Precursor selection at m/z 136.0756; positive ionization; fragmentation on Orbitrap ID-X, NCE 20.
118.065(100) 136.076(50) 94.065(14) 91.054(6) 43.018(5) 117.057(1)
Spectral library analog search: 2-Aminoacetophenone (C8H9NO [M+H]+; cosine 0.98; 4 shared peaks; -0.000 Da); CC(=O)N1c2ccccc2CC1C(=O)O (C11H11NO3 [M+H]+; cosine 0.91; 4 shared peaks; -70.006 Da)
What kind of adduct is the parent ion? [M+H]+
Calc. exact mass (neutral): 135.0684
Which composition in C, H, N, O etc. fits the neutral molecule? C8H9NO
Compound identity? 2'-Aminoacetophenone
Putative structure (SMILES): CC(=O)c1ccccc1N
Taxonomic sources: Vitis vinifera, Castanopsis cuspidata
